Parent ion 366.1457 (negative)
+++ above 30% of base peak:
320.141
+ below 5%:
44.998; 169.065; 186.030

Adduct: [M+HCOO]-. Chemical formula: C19H19N3O2. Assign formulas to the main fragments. 320.141 C19H18N3O2-. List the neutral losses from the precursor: CH2O2 (formic acid from the adduct) to 320.141. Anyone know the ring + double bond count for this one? 12. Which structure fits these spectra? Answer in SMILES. CN(CCNC(=O)c1cc(=O)[nH]c2ccccc12)c1ccccc1. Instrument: Orbitrap ID-X. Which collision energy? 15% (normalized).
